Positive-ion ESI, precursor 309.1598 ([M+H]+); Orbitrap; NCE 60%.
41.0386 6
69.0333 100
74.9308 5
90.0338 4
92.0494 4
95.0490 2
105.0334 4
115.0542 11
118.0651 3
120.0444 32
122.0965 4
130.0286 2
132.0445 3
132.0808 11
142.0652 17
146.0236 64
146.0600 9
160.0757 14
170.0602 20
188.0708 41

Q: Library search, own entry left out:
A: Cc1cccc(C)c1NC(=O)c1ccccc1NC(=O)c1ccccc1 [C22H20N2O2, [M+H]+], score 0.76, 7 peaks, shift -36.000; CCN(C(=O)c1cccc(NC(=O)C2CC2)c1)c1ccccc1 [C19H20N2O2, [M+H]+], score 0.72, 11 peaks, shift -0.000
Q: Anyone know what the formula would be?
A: C19H20N2O2
Q: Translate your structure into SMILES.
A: Cc1ccc(NC(=O)c2ccccc2NC(=O)C2CC2)cc1C
